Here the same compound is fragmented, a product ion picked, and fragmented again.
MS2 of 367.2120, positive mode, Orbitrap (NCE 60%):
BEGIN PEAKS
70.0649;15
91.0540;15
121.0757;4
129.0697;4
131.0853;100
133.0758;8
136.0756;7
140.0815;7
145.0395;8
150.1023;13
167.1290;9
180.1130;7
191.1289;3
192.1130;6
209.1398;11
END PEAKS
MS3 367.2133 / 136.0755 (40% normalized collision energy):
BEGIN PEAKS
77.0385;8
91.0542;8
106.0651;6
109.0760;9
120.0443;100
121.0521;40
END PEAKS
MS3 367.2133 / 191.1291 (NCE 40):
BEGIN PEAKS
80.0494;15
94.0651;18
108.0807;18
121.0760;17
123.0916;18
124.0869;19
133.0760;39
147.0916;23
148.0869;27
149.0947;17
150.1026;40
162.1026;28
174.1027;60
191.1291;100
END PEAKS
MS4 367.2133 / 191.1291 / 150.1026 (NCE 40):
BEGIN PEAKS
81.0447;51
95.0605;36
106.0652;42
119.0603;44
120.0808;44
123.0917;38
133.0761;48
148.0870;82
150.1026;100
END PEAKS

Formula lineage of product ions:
C21H27N4O2+, minus C13H17N3O gives C8H10NO+
C21H27N4O2+, minus C11H12O2 gives C10H15N4+, minus C2H3N gives C8H12N3+
Question: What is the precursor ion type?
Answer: [M+H]+
Question: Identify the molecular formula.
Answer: C21H26N4O2
Question: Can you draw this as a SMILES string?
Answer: CC(=O)Nc1cn[nH]c1C1CCCN(C(=O)C2CCCc3ccccc32)C1
